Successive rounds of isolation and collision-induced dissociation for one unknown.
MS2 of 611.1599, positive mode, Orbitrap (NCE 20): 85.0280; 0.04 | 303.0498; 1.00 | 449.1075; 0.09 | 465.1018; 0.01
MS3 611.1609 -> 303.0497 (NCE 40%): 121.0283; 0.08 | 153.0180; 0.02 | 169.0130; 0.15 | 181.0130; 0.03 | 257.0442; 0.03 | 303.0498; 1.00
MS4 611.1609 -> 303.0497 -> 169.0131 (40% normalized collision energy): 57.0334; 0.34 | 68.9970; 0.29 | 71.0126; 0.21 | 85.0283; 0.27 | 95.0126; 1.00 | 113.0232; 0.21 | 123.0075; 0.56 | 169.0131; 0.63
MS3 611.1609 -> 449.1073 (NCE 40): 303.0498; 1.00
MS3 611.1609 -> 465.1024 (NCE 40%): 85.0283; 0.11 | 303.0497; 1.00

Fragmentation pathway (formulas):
C27H31O16+ -(C12H20O9)-> C15H11O7+
C27H31O16+ -(C6H10O5)-> C21H21O11+
C27H31O16+ -(C6H10O4)-> C21H21O12+
Ion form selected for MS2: [M+H]+
Which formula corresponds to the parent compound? C27H30O16
SMILES: CC1OC(Oc2cc(O)c3c(=O)c(OC4OC(CO)C(O)C(O)C4O)c(-c4ccc(O)cc4)oc3c2O)C(O)C(O)C1O
Record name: Sinocrassoside C1
Which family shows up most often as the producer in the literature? Crassulaceae
